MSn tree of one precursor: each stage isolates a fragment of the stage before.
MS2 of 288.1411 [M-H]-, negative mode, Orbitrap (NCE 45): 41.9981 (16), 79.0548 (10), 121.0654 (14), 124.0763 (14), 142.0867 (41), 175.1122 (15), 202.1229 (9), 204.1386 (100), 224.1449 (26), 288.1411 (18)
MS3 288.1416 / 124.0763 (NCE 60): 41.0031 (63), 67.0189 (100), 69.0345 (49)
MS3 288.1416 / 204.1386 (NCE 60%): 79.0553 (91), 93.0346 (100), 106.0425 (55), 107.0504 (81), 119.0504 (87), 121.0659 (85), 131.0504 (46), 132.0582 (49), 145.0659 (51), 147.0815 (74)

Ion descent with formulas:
C14H20F2NO3-, minus C7H10F2O2 gives C7H10NO-
C14H20F2NO3-, minus CH2F2O2 gives C13H18NO-
Formula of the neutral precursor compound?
C14H21F2NO3
Which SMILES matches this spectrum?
O=C(O)CC1CCN(C(=O)C2CCC(F)(F)CC2)CC1
